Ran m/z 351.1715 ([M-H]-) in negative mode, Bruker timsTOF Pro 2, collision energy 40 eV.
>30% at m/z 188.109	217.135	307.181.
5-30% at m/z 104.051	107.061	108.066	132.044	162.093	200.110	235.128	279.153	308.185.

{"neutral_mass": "352.1787", "fragments": "307.181 C20H23N2O-, 217.135 C13H17N2O-, 188.109 C12H14NO-, 162.093 C10H12NO-, 132.044 C8H6NO-", "formula": "C21H24N2O3", "smiles": "O=C(O)c1ccc(CNC(=O)C2CCCN(Cc3ccccc3)C2)cc1", "name": "4-{[(1-benzylpiperidin-3-yl)formamido]methyl}benzoic acid"}
